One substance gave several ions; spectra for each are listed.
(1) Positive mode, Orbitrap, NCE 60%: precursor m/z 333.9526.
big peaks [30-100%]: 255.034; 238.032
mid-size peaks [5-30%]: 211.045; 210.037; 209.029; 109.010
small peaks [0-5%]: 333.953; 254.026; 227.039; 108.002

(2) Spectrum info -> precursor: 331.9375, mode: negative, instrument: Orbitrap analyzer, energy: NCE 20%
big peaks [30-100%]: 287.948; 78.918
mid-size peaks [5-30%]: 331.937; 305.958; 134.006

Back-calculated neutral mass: 332.9453 from 333.9526 as [M+H]+, 332.9448 from 331.9375 as [M-H]-.
Formula: C14H8BrNO2S
Fragments: from the [M-H]- precursor, 287.948 C13H7BrNS-; 134.006 C7H4NS-; 78.918 Br-
Class: Organoheterocyclic compounds / Benzothiazoles
Smiles: C(=O)(O)c1ccc2nc(-c3ccccc3Br)sc2c1
